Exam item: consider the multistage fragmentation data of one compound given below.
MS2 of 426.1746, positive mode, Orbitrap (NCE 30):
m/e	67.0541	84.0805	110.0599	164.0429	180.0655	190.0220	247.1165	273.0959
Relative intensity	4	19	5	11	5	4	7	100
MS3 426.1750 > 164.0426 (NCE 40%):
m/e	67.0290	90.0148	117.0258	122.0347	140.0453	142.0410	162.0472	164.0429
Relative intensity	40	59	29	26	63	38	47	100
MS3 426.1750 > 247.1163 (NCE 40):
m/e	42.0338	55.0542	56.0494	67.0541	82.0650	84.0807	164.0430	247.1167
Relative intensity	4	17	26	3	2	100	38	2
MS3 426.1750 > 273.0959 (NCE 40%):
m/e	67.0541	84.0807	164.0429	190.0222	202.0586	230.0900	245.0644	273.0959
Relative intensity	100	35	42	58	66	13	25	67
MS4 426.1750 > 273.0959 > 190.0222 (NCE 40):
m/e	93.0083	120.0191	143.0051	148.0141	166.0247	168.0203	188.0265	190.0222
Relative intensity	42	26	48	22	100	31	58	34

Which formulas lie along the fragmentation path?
C19H23F3N5O3+ -(C14H18N2O3)-> C5H5F3N3+
C19H23F3N5O3+ -(C9H9NO3)-> C10H14F3N4+
C19H23F3N5O3+ -(C8H11NO2)-> C11H12F3N4O+
adduct	[M+H]+
formula	C19H22F3N5O3
smiles	COc1ccc(NC(=O)N2CCC(Nc3cc(C(F)(F)F)ncn3)CC2)cc1OC
